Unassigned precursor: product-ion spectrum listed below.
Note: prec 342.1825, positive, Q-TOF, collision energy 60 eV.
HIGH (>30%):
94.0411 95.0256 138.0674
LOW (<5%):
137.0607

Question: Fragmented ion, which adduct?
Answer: [M+H]+
Question: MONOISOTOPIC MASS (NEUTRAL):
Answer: 341.1739
Question: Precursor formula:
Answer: C19H24N3O3+
Question: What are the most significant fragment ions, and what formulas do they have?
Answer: 138.0674 C6H8N3O+, 95.0256 C4H3N2O+, 94.0411 C4H4N3+
Question: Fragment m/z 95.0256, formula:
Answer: C4H3N2O+
Question: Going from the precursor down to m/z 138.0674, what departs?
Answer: C13H16O2
Question: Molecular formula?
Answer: C19H23N3O3
Question: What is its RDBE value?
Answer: 10
Question: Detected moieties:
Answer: amide; methoxy; benzene ring; pyrazole
Question: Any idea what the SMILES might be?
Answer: COc1ccc2c(c1)OCCN(C(=O)c1ccnn1C1CCCC1)C2
Question: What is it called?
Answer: 4-(1-cyclopentyl-1H-pyrazole-5-carbonyl)-8-methoxy-2,3,4,5-tetrahydro-1,4-benzoxazepine
